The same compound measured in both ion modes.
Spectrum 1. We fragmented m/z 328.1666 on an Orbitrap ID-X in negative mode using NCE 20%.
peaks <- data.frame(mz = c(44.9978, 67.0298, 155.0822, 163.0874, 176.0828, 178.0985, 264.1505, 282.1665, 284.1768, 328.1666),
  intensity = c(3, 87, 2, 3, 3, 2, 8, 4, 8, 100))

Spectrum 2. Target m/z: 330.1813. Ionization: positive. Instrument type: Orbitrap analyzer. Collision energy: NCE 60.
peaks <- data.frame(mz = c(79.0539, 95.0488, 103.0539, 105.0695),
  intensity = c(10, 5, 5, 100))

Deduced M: 329.1739 from 328.1666 as [M-H]-; 329.1740 from 330.1813 as [M+H]+.
FORMULA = C18H23N3O3
FRAGMENTS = from the [M-H]- precursor, 284.1768 C17H22N3O-; 264.1505 C17H18N3-; 176.0828 C9H10N3O-; 163.0874 C9H11N2O-; 67.0298 C3H3N2-
SMILES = c1(C)ccccc1CNC1CC(Cn2cc(C(=O)O)cn2)CC1O
